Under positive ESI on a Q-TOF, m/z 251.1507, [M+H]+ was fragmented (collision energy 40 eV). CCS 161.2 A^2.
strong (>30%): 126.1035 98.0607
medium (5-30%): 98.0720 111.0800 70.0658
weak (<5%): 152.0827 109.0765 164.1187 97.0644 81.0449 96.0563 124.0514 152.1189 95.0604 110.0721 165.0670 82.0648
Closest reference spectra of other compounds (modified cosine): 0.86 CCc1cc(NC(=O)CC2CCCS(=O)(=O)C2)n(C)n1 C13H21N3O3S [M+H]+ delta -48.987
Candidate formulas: C12H18N4O2 (+1.8 ppm), C9H19FN4O3 (-2.8 ppm), C12H26OS2 (+3.7 ppm), C10H23N2O3P (-4.8 ppm), C7H19ClN8 (+5.2 ppm); 7 CHNOPSFCl formulas within 10 ppm
Which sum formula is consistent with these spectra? C12H18N4O2
What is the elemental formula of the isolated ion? C12H19N4O2+
Which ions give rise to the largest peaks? 164.1187 C9H14N3+, 152.0827 C7H10N3O+, 126.1035 C6H12N3+, 109.0765 C6H9N2+, 98.0720 C4H8N3+, 98.0607 C5H8NO+, 81.0449 C4H5N2+, 70.0658 C4H8N+
Total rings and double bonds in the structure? 6
Molecular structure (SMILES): CCc1cc(NC(=O)C2CCCC(=O)N2)n(C)n1
